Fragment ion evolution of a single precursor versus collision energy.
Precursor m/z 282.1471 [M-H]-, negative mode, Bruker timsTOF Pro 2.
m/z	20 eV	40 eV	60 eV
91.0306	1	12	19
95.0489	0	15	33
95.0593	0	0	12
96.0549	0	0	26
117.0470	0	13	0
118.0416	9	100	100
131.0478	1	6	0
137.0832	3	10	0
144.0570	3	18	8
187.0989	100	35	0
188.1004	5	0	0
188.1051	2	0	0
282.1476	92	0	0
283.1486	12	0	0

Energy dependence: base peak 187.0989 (C10H11N4-) at low CE -> 118.0416 (C6H4N3-) at high CE.
Key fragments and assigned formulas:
187.0989 C10H11N4-, 144.0570 C8H6N3-, 118.0416 C6H4N3-, 117.0470 C7H5N2-, 96.0549 C4H6N3-, 95.0489 C4H5N3-, 91.0306 C5H3N2-
Provide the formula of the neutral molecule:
C14H17N7
Translate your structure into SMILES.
c1(C)nc(CN2CCN(c3ccc(C#N)cn3)CC2)n[nH]1
